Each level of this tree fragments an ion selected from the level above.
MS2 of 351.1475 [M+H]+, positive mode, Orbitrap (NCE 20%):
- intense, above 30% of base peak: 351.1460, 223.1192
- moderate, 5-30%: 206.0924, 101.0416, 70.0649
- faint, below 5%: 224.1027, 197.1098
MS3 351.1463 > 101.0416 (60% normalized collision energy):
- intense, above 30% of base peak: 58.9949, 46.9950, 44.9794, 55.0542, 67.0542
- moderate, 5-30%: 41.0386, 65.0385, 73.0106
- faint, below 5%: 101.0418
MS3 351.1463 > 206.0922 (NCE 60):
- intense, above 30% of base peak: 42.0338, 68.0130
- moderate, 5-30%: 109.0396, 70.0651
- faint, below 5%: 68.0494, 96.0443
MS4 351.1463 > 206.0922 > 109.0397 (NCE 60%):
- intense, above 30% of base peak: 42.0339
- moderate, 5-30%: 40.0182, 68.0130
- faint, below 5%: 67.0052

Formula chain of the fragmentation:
C16H23N4O3S+ -(C11H14N4O3)-> C5H9S+
C16H23N4O3S+ -(C6H11NOS)-> C10H12N3O2+ -(C5H7NO)-> C5H5N2O+
What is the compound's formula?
C16H22N4O3S
Identify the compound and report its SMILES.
Cc1nc(C(=O)N2CCC(NC(=O)C3CCCSC3)C2)cc(=O)[nH]1
What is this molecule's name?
N-[(3R)-1-(2-methyl-6-oxo-1,6-dihydropyrimidine-4-carbonyl)pyrrolidin-3-yl]thiane-3-carboxamide
